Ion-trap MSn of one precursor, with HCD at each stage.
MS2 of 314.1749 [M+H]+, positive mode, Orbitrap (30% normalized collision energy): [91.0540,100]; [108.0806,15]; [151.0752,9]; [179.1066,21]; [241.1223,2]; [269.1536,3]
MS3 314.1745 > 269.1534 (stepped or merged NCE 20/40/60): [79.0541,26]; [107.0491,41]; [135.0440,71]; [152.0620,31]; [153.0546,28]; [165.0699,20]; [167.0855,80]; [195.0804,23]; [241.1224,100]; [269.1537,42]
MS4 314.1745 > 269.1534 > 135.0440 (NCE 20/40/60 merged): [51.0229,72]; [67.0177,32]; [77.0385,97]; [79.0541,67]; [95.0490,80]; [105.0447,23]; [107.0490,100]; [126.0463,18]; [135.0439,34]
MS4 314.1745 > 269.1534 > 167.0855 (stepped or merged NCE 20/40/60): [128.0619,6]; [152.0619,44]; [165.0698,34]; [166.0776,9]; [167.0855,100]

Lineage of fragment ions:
C19H24NO3+ -(CH3NO)-> C18H21O2+ -(C10H14)-> C8H7O2+
{"formula": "C19H23NO3", "smiles": "CCOc1ccc(CC(=O)NCc2ccccc2)cc1OCC"}
